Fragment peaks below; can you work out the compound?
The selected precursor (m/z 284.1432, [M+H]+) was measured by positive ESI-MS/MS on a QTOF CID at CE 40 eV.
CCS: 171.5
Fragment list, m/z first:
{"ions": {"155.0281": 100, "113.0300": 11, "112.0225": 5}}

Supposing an [M+H]+ ion, M works out to 284.1432 - 1.0073 = 283.1359 Da.
Taking C13H21N3O2S from the 19 candidates at 10 ppm (+1.7 ppm error, RDBE 5).
Going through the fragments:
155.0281 C6H7N2OS+, loss of C7H15NO
113.0300 C5H7NS+, loss of C8H15N2O2
112.0225 C5H6NS+, loss of C8H16N2O2
Substructure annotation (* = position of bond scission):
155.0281 *C(=O)NCc1scnc1C
113.0300 *Cc1scnc1C
112.0225 *Cc1scnc1C
Structure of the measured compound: 2-ethyl-2-methyl-N-[(4-methyl-1,3-thiazol-5-yl)methyl]morpholine-4-carboxamide, C13H21N3O2S, CCC1(C)CN(C(=O)NCc2scnc2C)CCO1.
